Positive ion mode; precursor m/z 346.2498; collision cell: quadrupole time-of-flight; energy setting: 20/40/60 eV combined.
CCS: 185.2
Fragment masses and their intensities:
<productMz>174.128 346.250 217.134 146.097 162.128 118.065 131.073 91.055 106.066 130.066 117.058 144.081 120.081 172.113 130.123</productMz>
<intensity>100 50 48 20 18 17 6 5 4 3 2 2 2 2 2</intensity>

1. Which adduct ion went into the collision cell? [M+H]+
2. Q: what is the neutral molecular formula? C20H31N3O2
3. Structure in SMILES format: O=C(NCc1ccccc1N1CCCCC1)NCC1CCCC(O)C1
